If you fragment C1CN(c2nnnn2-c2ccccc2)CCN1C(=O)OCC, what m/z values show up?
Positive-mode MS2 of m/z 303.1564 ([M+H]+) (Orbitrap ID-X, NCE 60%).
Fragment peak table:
[
{160.0870, 85}
{134.0713, 35}
{119.0604, 76}
{92.0494, 47}
{83.0603, 36} [C4H7N2+]
{70.0650, 100} [C4H8N+]
{65.0385, 49}
{56.0494, 39} [C3H6N+]
]
